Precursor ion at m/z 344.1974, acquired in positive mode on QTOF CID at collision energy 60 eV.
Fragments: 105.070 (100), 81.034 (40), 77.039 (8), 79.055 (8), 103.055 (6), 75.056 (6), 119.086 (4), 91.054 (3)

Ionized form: [M+H]+
Neutral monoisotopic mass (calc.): 343.1896
Formulas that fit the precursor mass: C19H25N3O3 (+1.5 ppm), C9H26FN9O2S (-3.8 ppm), C14H31F2N3S2 (-7.6 ppm), C14H23F2N7O (-9.0 ppm), C11H26FN5O6 (+9.9 ppm); 39 CHNOPSFCl formulas within 10 ppm
Provide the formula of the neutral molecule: C19H25N3O3
Determine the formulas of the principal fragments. 105.070 C8H9+, 103.055 C8H7+, 91.054 C7H7+, 81.034 C5H5O+, 79.055 C6H7+, 77.039 C6H5+, 75.056 C2H7N2O+
Diagnostic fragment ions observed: 91.054 = benzyl/tropylium; 77.039 = phenyl
Ring/double-bond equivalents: 9
Functional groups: amide; urea; benzene ring; furan
Can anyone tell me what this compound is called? 2-({[(furan-2-yl)methyl]carbamoyl}amino)-N-[2-methyl-1-(2-methylphenyl)propan-2-yl]acetamide
Give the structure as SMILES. C(NC(=O)NCc1ccco1)C(=O)NC(C)(C)Cc1ccccc1C
